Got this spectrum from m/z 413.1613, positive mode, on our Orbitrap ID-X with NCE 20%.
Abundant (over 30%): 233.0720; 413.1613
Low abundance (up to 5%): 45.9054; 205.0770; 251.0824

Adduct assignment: [M+H]+. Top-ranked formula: C21H21FN4O4. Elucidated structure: CCOc1cn(-c2ccc(F)cc2)nc1C(=O)N1CCN(C(=O)c2ccco2)CC1.
